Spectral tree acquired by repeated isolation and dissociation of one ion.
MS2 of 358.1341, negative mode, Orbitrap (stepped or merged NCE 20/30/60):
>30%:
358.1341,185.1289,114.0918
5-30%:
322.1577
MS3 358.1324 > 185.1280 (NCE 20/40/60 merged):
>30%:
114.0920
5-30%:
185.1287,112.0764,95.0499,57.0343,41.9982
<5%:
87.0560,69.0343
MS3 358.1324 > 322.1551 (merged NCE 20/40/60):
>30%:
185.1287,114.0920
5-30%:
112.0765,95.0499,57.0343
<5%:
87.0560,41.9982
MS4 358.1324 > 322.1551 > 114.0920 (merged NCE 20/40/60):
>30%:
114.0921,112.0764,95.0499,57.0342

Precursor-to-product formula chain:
C16H22ClFN3O3- -(ClH)-> C16H21FN3O3- -(C10H9FN2O2)-> C6H12NO-
Which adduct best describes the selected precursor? [M+Cl]-
Proposed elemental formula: C16H22FN3O3
Predicted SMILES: CCNC(=O)NC1CCCC(OC(=O)Nc2ccc(F)cc2)C1
